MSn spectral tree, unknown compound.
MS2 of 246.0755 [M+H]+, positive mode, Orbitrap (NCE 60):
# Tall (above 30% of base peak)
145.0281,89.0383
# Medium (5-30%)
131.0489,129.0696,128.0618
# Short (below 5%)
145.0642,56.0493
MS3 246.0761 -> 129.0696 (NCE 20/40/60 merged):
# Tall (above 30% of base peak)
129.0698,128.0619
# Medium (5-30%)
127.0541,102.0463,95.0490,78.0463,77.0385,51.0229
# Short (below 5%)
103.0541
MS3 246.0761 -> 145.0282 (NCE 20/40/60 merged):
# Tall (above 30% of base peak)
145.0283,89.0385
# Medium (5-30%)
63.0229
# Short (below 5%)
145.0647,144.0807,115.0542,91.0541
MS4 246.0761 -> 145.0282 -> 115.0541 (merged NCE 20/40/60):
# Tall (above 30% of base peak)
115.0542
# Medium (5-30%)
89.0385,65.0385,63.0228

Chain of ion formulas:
C13H12NO4+ -(C4H7NO2)-> C9H5O2+
{"formula": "C13H11NO4", "smiles": "O=C(NC1(C(=O)O)CC1)c1cc2ccccc2o1"}
